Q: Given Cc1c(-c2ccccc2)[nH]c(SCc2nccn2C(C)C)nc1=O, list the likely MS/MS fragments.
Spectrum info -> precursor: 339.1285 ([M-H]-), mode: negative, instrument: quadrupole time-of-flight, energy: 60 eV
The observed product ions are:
81.9744=7
116.0503=6
117.0458=6
158.0618=8
183.0573=41
185.0732=13
215.0283=100
216.0366=6
